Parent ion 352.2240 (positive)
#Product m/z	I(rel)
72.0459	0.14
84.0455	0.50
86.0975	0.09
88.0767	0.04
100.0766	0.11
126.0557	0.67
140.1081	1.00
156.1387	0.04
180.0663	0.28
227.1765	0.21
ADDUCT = [M+H]+
FORMULA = C18H29N3O4
FRAGMENTS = 227.1765 C12H23N2O2+; 180.0663 C9H10NO3+; 140.1081 C8H14NO+; 126.0557 C6H8NO2+; 100.0766 C5H10NO+; 86.0975 C5H12N+; 84.0455 C4H6NO+; 72.0459 C3H6NO+
DIAGNOSTIC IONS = 100.0766 = methylene-morpholinium
SMILES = C1COCCN1C(CNC(=O)CCn1c(C)cc(O)cc1=O)C(C)C
INSTRUMENT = Bruker timsTOF Pro 2
COLLISION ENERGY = 40 eV
CCS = 180.7
